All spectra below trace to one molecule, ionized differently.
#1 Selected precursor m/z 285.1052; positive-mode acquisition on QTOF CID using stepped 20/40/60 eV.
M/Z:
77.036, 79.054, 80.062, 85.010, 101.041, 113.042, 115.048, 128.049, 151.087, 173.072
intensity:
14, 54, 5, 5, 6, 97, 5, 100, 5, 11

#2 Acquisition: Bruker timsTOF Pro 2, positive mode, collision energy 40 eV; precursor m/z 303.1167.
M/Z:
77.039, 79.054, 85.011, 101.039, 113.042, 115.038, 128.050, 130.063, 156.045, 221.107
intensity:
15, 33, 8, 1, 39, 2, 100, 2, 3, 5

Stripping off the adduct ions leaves 302.1085 from 285.1052 as [M+H-H2O]+; 302.1094 from 303.1167 as [M+H]+.
Empirical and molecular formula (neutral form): C16H18N2O2S. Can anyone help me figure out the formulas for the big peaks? from the [M+H-H2O]+ precursor, 173.072 C10H9N2O+; 128.049 C9H6N+; 113.042 C6H9S+; 101.041 C5H9S+; 79.054 C6H7+. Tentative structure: O=C(NCC1(O)CCSCC1)c1ccc2ccccc2n1.
